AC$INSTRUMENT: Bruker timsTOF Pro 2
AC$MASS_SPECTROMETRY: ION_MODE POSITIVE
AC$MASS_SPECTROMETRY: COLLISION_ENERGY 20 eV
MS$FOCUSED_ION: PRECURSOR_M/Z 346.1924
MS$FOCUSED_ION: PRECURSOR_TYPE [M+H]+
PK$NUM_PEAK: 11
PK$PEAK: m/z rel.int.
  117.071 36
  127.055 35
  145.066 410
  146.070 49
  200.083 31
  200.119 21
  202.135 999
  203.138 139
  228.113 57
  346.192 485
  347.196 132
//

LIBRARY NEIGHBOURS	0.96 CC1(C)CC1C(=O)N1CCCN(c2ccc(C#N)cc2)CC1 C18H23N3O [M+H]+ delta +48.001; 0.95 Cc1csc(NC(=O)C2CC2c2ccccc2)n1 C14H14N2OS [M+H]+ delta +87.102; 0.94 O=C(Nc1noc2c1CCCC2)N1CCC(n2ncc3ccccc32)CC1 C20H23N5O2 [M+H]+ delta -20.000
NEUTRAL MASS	345.1841
FORMULA	C22H23N3O
FRAGMENTS	228.113 C13H14N3O+, 202.135 C12H16N3+, 145.066 C10H9O+
SMILES	N#Cc1ccccc1N1CCCN(C(=O)C2CC2c2ccccc2)CC1
